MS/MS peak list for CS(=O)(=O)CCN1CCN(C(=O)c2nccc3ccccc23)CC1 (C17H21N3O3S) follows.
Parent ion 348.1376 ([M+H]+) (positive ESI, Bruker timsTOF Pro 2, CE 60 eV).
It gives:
77.039 2 C6H5+
101.039 7
128.050 100 C9H6N+
130.062 2
155.061 9 C10H7N2+
167.073 2
168.080 3
169.077 3 C11H9N2+
